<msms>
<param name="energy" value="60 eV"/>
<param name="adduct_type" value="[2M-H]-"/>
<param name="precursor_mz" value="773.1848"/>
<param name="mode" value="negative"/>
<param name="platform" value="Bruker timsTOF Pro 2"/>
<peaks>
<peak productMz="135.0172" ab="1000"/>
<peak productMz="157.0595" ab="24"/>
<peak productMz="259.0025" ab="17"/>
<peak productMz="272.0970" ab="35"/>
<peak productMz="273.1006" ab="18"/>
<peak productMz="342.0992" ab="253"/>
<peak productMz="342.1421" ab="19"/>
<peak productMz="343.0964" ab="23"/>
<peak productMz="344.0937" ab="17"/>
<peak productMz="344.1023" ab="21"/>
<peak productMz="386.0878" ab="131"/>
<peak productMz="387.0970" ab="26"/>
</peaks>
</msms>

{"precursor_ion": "C34H33Cl2F6N6O4-", "fragments": "135.0172 C4H2F3N2-", "formula": "C17H17ClF3N3O2", "rdbe": "9", "smiles": "O=C(O)c1ccc(CN2CCC(n3ccc(C(F)(F)F)n3)CC2)cc1Cl"}
